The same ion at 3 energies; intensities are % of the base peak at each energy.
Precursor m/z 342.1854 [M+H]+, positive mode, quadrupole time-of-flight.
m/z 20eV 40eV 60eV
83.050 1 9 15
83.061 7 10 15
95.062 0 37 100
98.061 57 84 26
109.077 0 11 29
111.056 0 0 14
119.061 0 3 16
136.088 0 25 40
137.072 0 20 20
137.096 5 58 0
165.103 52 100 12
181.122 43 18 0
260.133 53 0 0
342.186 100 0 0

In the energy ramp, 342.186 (C16H28N3O3S+) starts as the base peak and 95.062 (C5H7N2+) ends as it.
- Fragment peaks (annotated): 260.133 C12H22NO3S+; 165.103 C9H13N2O+; 137.072 C7H9N2O+; 136.088 C7H10N3+; 119.061 C7H7N2+; 111.056 C5H7N2O+; 109.077 C6H9N2+; 98.061 C5H8NO+
- Assigned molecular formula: C16H27N3O3S
- Structure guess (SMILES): Cn1cc(C2OCCCC2NS(=O)(=O)CC2CCCCC2)cn1
